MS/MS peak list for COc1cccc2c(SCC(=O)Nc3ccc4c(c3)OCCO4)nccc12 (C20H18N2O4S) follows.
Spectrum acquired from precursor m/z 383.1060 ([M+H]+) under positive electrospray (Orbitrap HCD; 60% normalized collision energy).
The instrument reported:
130.065 24
173.029 73
188.017 47
189.024 748
204.048 999
232.043 237
